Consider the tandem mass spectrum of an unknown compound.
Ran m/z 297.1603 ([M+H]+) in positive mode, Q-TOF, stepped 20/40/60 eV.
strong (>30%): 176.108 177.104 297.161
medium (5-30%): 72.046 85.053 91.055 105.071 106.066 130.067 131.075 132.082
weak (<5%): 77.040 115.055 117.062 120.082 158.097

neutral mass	296.1525
precursor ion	C18H21N2O2+
fragments	177.104 C10H13N2O+; 176.108 C11H14NO+; 132.082 C9H10N+; 131.075 C9H9N+; 130.067 C9H8N+; 106.066 C7H8N+; 91.055 C7H7+; 72.046 C3H6NO+
formula	C18H20N2O2
groups	amide, tertiary amine, benzene ring, morpholine
smiles	c1ccccc1NC(=O)CN1CCOCC1c1ccccc1
name	N-phenyl-2-(3-phenylmorpholin-4-yl)acetamide
